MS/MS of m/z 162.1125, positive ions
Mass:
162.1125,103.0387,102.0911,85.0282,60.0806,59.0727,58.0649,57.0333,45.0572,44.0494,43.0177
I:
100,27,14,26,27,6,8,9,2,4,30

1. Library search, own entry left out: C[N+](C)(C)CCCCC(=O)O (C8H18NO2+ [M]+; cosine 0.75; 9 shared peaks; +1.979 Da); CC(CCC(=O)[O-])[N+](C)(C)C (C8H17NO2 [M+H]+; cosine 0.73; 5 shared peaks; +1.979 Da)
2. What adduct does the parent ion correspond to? [M]+
3. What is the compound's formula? C7H16NO3+
4. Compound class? Organonitrogen compounds / Quaternary ammonium salts
5. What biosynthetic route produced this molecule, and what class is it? Fatty acids; Fatty esters
6. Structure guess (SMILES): C[N+](C)(C)CC(O)CC(=O)O
7. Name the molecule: L-carnitine
8. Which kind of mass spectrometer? Orbitrap ID-X
9. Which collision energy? NCE 20/45/60 merged
